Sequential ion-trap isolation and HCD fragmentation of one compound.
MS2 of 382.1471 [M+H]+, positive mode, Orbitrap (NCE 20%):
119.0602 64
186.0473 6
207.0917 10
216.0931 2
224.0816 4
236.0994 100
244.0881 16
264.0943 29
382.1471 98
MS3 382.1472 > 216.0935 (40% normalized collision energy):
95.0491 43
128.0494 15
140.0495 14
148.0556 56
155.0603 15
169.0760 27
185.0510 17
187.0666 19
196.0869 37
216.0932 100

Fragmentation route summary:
C20H18F2N5O+ -(C8H7FN2O)-> C12H11FN3+
Candidate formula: C20H17F2N5O
Any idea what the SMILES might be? Cn1ncc(NC(=O)C(c2ccccc2)n2cnc3ccccc32)c1C(F)F
